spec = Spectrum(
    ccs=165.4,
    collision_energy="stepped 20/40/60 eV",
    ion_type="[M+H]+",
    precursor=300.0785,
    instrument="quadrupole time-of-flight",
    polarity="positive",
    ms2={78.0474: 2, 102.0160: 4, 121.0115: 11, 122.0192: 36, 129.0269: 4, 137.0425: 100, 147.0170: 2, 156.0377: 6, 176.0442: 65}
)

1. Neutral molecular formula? C13H12F3N3S
2. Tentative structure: c1cnc(NCc2ccc(SC)cc2)nc1C(F)(F)F
